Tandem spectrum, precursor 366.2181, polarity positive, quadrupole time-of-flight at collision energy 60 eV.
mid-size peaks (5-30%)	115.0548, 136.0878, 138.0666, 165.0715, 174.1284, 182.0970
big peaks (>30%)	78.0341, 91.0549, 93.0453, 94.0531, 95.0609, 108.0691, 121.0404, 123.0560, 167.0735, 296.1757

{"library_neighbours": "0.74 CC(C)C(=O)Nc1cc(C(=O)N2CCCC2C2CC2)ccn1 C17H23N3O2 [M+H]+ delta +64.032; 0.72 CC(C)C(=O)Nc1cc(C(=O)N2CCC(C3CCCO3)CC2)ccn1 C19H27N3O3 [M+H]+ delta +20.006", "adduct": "[M+H]+", "formula": "C22H27N3O2", "diagnostic_ions": "91.0549 = benzyl/tropylium", "smiles": "CC(C)C(=O)Nc1cc(C(=O)N2CCCC2CCc2ccccc2)ccn1"}
